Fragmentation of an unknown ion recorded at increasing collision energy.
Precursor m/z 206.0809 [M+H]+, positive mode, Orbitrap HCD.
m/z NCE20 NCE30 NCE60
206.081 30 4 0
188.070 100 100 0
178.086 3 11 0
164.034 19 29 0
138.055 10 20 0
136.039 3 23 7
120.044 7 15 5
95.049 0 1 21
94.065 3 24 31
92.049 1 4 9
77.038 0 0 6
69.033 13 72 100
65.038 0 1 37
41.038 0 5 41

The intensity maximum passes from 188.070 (C11H10NO2+) at low energy to 69.033 (C4H5O+) at high energy.
1. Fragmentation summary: 188.070 C11H10NO2+, 178.086 C10H12NO2+, 164.034 C8H6NO3+, 138.055 C7H8NO2+, 136.039 C7H6NO2+, 120.044 C7H6NO+, 95.049 C6H7O+, 94.065 C6H8N+
2. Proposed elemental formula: C11H11NO3
3. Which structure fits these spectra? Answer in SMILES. O=C(O)c1cccc(NC(=O)C2CC2)c1
